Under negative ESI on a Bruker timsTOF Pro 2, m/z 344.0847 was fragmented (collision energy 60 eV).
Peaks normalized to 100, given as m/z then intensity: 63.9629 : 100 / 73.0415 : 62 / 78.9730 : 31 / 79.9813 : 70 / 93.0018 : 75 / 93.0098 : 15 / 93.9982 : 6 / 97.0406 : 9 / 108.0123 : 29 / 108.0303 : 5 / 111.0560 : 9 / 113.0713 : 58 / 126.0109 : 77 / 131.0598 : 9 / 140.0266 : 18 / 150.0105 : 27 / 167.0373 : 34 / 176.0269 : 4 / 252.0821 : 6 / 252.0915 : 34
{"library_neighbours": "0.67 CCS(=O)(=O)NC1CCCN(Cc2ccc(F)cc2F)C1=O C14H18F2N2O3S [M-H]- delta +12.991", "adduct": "[M-H]-", "candidate_formulas": "C14H20ClN3O3S (+1.7 ppm), C10H18F6NO3P (-2.5 ppm), C11H15F4N3O5 (-8.1 ppm); 89 CHNOPSFCl formulas within 10 ppm", "formula": "C14H20ClN3O3S", "rdbe": "6", "name": "N-[1-(3-chlorophenyl)pyrrolidin-3-yl]-2-ethanesulfonamidoacetamide", "smiles": "CCS(=O)(=O)NCC(=O)NC1CCN(c2cccc(Cl)c2)C1"}
